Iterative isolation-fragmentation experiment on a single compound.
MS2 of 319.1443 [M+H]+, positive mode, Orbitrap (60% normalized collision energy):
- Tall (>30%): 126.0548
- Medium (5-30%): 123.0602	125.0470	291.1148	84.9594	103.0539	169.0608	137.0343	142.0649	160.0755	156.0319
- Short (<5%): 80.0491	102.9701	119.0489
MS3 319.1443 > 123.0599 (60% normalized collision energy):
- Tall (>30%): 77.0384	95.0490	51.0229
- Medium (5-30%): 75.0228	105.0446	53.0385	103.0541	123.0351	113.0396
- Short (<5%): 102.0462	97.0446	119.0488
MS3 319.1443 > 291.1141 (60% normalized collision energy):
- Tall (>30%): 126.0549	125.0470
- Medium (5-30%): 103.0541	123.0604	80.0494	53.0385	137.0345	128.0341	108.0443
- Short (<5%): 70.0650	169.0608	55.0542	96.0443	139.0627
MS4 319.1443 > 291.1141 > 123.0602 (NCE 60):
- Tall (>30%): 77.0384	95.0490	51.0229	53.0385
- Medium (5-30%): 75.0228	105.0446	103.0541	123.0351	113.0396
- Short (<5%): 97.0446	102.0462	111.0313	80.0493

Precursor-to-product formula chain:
C17H20FN2O3+ -(C9H12N2O3)-> C8H8F+
C17H20FN2O3+ -(C2H4)-> C15H16FN2O3+ -(C7H8N2O3)-> C8H8F+
Q: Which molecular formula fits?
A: C17H19FN2O3
Q: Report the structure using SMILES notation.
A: CCOc1cn(C)c(C(=O)NCCc2ccc(F)cc2)cc1=O
